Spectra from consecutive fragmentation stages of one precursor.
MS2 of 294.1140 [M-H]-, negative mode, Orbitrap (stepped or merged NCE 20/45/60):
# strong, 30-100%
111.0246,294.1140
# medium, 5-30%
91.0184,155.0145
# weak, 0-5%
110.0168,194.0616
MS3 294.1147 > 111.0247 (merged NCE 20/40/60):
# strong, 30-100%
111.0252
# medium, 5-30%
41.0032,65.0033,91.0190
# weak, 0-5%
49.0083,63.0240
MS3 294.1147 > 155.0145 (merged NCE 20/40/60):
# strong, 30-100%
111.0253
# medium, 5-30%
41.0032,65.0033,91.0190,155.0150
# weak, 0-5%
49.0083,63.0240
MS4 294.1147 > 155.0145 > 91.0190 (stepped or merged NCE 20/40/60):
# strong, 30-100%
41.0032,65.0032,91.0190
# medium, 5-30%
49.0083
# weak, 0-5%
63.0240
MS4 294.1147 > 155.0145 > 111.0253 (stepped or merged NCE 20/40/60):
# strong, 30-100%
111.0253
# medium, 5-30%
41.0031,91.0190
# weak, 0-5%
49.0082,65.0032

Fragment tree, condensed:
C15H17FNO4- -(C9H13NO3)-> C6H4FO-
Assigned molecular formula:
C15H18FNO4
Propose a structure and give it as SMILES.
CC1CN(C(=O)c2c(O)cccc2F)CC2(CCOC2)O1
